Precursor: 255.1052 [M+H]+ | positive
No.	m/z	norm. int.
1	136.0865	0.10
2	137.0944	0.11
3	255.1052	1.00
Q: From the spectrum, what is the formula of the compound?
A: C11H12F2N4O
Q: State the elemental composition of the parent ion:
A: C11H13F2N4O+
Q: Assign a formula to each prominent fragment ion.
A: 137.0944 C7H11N3+, 136.0865 C7H10N3+
Q: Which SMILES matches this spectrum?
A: CCc1cc(NCc2cc(C(F)F)on2)ncn1
Q: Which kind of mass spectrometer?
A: Orbitrap ID-X
Q: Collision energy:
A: NCE 20%
